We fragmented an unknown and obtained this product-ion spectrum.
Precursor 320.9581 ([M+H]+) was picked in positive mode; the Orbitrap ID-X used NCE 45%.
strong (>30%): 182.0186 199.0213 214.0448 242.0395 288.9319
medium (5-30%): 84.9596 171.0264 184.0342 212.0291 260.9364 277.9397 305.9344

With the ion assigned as [M+H]+, the free molecule has mass 320.9581 - 1.0073 = 319.9508.
The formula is C14H9BrO2S (+0.5 ppm, RDBE 10).
Annotated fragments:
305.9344 C13H7BrO2S+, loss of a methyl radical (CH3)
288.9319 C13H6BrOS+, loss of methanol (CH4O)
277.9397 C12H7BrOS+, loss of C2H3O
242.0395 C14H10O2S+, loss of a bromine radical (Br)
214.0448 C13H10OS+, loss of CBrO
199.0213 C12H7OS+, loss of C2H3BrO
182.0186 C12H6S+, loss of C2H4BrO2
With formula C14H9BrO2S, the structure that explains the spectrum is COc1cc2ccccc2c(=O)c2cc(Br)sc12.
